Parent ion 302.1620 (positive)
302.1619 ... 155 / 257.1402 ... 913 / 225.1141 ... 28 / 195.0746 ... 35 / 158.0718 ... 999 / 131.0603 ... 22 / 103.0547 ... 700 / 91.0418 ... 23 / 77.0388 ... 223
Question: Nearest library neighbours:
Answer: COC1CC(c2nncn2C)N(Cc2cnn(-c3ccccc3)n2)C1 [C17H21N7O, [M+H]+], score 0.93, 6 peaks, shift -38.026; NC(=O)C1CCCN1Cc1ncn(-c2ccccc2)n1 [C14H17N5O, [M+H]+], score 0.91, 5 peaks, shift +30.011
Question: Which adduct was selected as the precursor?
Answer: [M+H]+
Question: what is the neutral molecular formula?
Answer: C15H19N5O2
Question: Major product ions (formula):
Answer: 257.1402 C14H17N4O+; 158.0718 C9H8N3+; 77.0388 C6H5+
Question: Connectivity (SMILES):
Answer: COC1CC(C(N)=O)N(Cc2cnn(-c3ccccc3)n2)C1
Question: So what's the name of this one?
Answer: (2S,4S)-4-methoxy-1-[(2-phenyl-2H-1,2,3-triazol-4-yl)methyl]pyrrolidine-2-carboxamide
Question: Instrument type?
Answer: Bruker timsTOF Pro 2
Question: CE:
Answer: stepped 20/40/60 eV
Question: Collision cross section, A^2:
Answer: 172.0
